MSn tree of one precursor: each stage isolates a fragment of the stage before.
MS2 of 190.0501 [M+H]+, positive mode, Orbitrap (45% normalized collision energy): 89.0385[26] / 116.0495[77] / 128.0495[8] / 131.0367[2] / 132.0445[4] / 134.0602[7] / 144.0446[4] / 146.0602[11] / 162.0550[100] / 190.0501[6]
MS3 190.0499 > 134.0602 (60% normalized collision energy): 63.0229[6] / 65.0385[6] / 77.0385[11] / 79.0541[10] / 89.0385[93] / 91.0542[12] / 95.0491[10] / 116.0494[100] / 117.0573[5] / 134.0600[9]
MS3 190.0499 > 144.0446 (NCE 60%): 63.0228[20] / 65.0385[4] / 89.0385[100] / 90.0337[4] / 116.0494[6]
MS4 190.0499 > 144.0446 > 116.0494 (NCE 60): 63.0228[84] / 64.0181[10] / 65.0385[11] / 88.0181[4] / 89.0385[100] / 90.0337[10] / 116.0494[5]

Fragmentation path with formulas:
C10H8NO3+ -(C2O2)-> C8H8NO+
C10H8NO3+ -(CH2O2)-> C9H6NO+ -(CO)-> C8H6N+
Anyone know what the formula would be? C10H7NO3. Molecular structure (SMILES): O=C(O)c1ncc2ccccc2c1O.
